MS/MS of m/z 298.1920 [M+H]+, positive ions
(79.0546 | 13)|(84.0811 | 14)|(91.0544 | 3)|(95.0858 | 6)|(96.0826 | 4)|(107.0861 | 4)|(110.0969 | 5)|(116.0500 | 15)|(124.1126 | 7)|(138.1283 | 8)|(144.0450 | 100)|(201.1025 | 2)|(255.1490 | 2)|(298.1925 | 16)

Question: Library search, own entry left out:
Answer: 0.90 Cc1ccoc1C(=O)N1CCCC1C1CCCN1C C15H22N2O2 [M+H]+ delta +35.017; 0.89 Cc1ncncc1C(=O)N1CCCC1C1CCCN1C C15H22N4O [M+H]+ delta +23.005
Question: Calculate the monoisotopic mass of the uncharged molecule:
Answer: 297.1841
Question: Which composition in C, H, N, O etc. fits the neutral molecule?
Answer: C18H23N3O
Question: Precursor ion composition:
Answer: C18H24N3O+
Question: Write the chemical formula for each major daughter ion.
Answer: 144.0450 C9H6NO+; 116.0500 C8H6N+; 84.0811 C5H10N+
Question: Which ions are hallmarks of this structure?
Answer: 91.0544 = benzyl/tropylium
Question: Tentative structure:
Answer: c1ccc(CC#N)cc1C(=O)N1CCCC1C1CCCN1C
Question: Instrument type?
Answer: Bruker timsTOF Pro 2
Question: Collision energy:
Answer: 40 eV
Question: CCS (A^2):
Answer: 173.9
